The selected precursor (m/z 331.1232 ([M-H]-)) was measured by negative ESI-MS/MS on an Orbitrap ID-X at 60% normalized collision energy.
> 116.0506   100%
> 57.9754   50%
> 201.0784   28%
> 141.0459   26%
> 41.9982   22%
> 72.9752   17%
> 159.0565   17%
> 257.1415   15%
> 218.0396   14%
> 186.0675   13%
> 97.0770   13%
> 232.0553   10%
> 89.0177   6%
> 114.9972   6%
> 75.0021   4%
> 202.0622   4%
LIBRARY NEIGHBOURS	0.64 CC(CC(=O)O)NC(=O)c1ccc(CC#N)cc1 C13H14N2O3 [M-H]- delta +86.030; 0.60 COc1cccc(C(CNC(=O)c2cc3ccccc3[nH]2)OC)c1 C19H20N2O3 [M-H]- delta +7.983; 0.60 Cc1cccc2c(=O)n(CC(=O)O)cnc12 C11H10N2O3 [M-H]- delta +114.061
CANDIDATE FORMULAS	C16H20N4O2S (-0.7 ppm), C14H22FN2O4P (+1.1 ppm), C17H26Cl2O2 (-1.5 ppm), C11H23F2N2O5P (-2.4 ppm), C9H17FN10OS (+4.0 ppm); 32 CHNOPSFCl formulas within 5 ppm
FORMULA	C16H20N4O2S
FRAGMENTS	218.0396 C10H8N3OS-; 141.0459 C9H5N2-; 72.9752 C2HOS-; 57.9754 CNS-; 41.9982 CNO-
SMILES	CC(C)(C)NC(=O)CSc1nc(=O)c(-c2ccccc2)c(N)[nH]1
